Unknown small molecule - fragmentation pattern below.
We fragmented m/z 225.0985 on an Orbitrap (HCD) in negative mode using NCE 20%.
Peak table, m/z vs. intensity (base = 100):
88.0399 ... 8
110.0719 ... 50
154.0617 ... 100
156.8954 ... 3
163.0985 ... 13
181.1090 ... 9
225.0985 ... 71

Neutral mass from [M-H]-: 225.0985 + 1.0073 = 226.1058 Da.
Accurate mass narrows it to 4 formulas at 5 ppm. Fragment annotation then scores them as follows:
C8H18O7 +2.3 ppm, 0%
C7H16F2N4S -2.6 ppm, 27%
C9H14N4O3 -3.6 ppm, 98%
C9H17ClF2N2 +4.2 ppm, 0%
Under C9H14N4O3, m/z 154.0617 reads as C6H8N3O2-; under C7H16F2N4S it has no valid formula.
Given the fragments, C9H14N4O3 is the most plausible formula (-3.6 ppm; RDBE 5).
Fragment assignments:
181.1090 C8H13N4O-, loss of carbon dioxide (CO2)
163.0985 C8H11N4-, loss of CH2O3
154.0617 C6H8N3O2-, loss of C3H5NO
110.0719 C5H8N3-, loss of C4H5NO3
88.0399 C3H6NO2-, loss of C6H7N3O
Each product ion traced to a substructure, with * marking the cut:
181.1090 *C(Cc1cnc[nH]1)NC(=O)CCN
154.0617 *NC(Cc1cnc[nH]1)C(=O)O
110.0719 *NC(*)Cc1cnc[nH]1
88.0399 *CC(N*)C(=O)O
Conclusion: L-Carnosine, C9H14N4O3, C(=O)(O)C(Cc1cnc[nH]1)NC(=O)CCN.
State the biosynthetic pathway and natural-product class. Amino acids and Peptides; Small peptides; Dipeptides
